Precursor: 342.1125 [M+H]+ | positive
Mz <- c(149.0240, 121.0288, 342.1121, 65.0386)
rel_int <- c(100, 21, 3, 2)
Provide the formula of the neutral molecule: C14H19N3O5S
Predicted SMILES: CN(C)S(=O)(=O)N1CCN(C(=O)c2ccc3c(c2)OCO3)CC1
Instrument: Bruker timsTOF Pro 2
Collision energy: 20/40/60 eV combined
Collision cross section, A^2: 174.3
